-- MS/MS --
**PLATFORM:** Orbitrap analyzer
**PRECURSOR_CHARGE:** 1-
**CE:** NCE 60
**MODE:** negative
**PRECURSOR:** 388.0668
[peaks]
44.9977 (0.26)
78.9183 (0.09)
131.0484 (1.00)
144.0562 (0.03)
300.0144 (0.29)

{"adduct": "[M+HCOO]-", "neutral_mass": "343.0684", "formula": "C17H18BrN3", "fragments": "300.0144 C14H11BrN3-, 144.0562 C8H6N3-, 131.0484 C7H5N3-, 78.9183 Br-", "name": "N-[(4-BROMOPHENYL)METHYL]-1-(PROPAN-2-YL)-1H-1,3-BENZODIAZOL-2-AMINE", "smiles": "CC(C)n1c(NCc2ccc(Br)cc2)nc2ccccc21"}
